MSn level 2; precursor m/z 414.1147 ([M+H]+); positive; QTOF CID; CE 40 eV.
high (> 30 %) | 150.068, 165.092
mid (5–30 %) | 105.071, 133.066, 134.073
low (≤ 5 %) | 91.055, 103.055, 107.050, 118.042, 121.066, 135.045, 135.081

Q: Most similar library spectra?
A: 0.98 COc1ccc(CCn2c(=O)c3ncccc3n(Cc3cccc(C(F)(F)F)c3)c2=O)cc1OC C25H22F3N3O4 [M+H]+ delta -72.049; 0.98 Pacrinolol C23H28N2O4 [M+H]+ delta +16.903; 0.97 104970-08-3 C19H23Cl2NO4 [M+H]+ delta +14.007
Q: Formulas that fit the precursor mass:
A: C19H24ClNO5S (+2.5 ppm), C11H18F6N5O3P (+5.5 ppm), C11H25F2N3O7S2 (-6.7 ppm); 193 CHNOPSFCl formulas within 10 ppm
Q: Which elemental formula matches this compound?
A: C19H24ClNO5S
Q: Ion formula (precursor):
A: C19H25ClNO5S+
Q: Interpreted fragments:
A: 165.092 C10H13O2+; 135.081 C9H11O+; 133.066 C9H9O+; 105.071 C8H9+
Q: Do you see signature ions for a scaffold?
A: 121.066 = methoxybenzyl
Q: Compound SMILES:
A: CCOc1cc(C)c(Cl)cc1S(=O)(=O)NCCc1ccc(OC)c(OC)c1
